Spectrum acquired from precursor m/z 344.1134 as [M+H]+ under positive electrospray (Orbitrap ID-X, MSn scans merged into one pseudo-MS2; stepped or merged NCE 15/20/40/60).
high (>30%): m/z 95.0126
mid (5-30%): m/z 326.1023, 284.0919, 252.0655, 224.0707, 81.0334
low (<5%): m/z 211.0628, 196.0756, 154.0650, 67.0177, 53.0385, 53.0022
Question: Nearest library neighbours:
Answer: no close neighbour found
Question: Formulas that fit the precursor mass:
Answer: C13H20F3NO4S (-1.1 ppm), C18H17NO6 (+1.6 ppm), C10H21N3O8S (+3.5 ppm); 31 CHNOPSFCl formulas within 5 ppm
Question: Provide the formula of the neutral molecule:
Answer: C18H17NO6
Question: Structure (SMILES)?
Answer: CCOC(=O)CN1C(=O)C(O)(CC(=O)c2ccco2)c2ccccc21
